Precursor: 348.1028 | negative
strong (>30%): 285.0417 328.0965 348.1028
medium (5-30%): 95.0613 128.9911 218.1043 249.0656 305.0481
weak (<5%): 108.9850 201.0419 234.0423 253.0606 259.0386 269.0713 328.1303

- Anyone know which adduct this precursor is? [M-H]-
- Monoisotopic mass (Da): 349.1106
- Elemental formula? C16H17ClFN5O
- Write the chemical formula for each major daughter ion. 328.0965 C16H15ClN5O-, 305.0481 C13H9ClFN5O-, 285.0417 C13H8ClN5O-, 249.0656 C13H7N5O-, 218.1043 C10H12N5O-
- 2D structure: CC(C)C(Nc1nc2c(cnn2C)c(=O)[nH]1)c1ccc(Cl)cc1F
- Which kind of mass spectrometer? Orbitrap ID-X
- Which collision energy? stepped or merged NCE 20/30/60
